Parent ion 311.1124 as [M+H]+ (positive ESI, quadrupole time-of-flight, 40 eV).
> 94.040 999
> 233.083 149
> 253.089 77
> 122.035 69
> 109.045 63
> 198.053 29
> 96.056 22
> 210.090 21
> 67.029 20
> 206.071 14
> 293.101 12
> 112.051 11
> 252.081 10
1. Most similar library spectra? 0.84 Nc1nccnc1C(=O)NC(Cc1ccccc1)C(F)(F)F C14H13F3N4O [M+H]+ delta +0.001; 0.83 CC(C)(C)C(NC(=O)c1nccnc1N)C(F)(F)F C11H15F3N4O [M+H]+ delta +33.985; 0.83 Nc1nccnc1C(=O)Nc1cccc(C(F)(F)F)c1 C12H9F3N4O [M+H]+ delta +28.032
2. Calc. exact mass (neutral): 310.1041
3. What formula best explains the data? C14H13F3N4O
4. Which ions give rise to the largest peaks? 122.035 C5H4N3O+, 94.040 C4H4N3+
5. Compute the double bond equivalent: 9
6. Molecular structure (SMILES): Nc1nccnc1C(=O)Nc1ccccc1CCC(F)(F)F
